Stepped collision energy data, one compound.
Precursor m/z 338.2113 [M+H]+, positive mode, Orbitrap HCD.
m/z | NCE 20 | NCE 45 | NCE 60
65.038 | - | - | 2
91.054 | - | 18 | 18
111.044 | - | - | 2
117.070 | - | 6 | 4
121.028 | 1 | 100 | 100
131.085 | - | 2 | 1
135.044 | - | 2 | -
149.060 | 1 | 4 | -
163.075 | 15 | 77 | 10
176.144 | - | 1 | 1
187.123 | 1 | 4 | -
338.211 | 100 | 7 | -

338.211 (C22H28NO2+) is most intense at low collision energy but is overtaken by 121.028 (C7H5O2+) at high collision energy.
{"fragments": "163.075 C10H11O2+, 121.028 C7H5O2+, 91.054 C7H7+", "formula": "C22H27NO2", "smiles": "CCCOc1ccc(C(=O)N2CCC(Cc3ccccc3)CC2)cc1"}
